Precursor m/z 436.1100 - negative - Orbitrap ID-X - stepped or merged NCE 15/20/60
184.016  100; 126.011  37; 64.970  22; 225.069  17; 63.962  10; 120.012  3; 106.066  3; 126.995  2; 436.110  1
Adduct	[M-H]-
Formula	C20H24ClN3O4S
Fragments	120.012 C3H6NO2S-; 64.970 HO2S-; 63.962 O2S-
Smiles	S(=O)(=O)(CCNC(=O)COc1ccc(Cl)cc1)N1CCN(c2ccccc2)CC1
